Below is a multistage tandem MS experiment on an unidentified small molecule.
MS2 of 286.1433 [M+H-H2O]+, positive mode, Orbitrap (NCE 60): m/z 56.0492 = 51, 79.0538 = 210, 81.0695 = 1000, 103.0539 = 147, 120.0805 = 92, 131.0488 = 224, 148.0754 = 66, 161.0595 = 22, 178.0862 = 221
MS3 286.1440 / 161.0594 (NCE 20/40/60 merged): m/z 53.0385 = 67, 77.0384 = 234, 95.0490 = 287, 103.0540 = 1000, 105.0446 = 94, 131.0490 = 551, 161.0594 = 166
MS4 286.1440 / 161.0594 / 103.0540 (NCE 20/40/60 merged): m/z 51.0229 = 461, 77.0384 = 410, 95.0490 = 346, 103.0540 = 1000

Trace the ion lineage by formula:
C17H20NO3+, minus C7H11NO gives C10H9O2+, minus C2H2O2 gives C8H7+
formula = C17H21NO4
smiles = CC(O)(CNC(=O)C1CC=CCC1)c1ccc2c(c1)OCO2
name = N-(2-(benzo[d][1,3]dioxol-5-yl)-2-hydroxypropyl)cyclohex-3-enecarboxamide
